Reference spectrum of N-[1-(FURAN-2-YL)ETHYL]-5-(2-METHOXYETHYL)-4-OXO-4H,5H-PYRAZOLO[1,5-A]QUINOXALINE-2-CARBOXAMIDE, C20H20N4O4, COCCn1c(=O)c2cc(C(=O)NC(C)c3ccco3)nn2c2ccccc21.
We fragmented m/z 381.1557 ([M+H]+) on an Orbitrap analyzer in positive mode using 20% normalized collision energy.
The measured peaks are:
95.0486 100 C6H7O+
255.0874 3 C13H11N4O2+
270.0876 21 C14H12N3O3+
287.1141 31 C14H15N4O3+
288.0980 48
303.1492 4
313.1297 11 C16H17N4O3+
349.1291 2 C19H17N4O3+
